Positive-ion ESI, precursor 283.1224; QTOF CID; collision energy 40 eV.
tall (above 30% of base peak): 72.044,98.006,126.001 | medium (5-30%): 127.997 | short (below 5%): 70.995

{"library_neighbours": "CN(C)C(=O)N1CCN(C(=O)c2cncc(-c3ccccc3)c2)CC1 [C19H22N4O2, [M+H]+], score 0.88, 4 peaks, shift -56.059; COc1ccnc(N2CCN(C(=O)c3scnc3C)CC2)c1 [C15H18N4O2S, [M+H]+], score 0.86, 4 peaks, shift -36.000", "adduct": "[M+H]+", "neutral_mass": "282.1150", "formula": "C12H18N4O2S", "smiles": "Cc1cc(C(=O)N2CCN(C(=O)N(C)C)CC2)ns1"}
